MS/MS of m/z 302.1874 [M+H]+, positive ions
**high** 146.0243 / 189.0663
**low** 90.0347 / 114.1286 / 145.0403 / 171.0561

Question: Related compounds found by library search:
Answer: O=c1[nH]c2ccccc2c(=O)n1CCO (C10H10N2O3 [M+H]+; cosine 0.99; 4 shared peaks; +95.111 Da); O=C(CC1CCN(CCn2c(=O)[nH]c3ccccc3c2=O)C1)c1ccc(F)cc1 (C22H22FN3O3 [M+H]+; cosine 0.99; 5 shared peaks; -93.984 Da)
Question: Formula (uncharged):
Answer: C17H23N3O2
Question: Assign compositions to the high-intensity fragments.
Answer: 189.0663 C10H9N2O2+; 145.0403 C8H5N2O+
Question: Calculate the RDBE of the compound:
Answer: 8
Question: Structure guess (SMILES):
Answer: CC1CCCCN(c2nc3ccccc3c(=O)n2CCO)C1
Question: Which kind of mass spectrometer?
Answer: Bruker timsTOF Pro 2
Question: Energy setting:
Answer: 40 eV
